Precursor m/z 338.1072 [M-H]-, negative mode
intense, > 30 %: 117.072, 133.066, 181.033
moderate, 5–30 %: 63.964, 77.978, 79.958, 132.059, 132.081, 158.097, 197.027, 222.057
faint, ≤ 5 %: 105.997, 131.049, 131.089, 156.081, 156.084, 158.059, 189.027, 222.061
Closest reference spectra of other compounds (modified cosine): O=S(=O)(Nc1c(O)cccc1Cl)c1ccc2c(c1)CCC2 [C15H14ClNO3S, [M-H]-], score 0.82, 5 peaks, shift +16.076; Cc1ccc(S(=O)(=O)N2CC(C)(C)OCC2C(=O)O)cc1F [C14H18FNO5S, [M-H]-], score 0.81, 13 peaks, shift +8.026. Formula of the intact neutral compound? C16H21NO5S. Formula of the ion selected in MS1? C16H20NO5S-. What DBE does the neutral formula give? 7. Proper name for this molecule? 4-(4-cyclopropylbenzenesulfonyl)-6,6-dimethylmorpholine-3-carboxylic acid. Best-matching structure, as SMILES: S(=O)(=O)(c1ccc(C2CC2)cc1)N1CC(C)(C)OCC1C(=O)O. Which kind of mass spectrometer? Bruker timsTOF Pro 2. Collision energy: 60 eV. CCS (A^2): 182.7.
